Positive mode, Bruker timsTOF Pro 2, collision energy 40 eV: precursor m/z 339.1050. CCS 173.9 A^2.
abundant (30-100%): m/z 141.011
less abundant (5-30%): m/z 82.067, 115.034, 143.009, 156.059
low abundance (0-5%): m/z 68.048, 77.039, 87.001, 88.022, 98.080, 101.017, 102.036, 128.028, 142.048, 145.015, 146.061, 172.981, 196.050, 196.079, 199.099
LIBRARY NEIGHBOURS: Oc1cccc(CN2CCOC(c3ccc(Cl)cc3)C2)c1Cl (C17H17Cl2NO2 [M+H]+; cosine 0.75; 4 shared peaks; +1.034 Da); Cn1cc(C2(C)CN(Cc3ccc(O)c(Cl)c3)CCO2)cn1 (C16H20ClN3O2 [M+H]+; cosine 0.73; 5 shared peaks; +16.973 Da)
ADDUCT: [M+H]+
FORMULA: C15H19ClN4OS
PRECURSOR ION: C15H20ClN4OS+
FRAGMENTS: 156.059 C6H10N3S+, 101.017 C3H5N2S+, 82.067 C5H8N+, 77.039 C6H5+
GROUPS: phenol, tertiary amine, benzene ring, aryl chloride
SMILES: Cc1nsc(N2CCCN(Cc3cc(O)cc(Cl)c3)CC2)n1
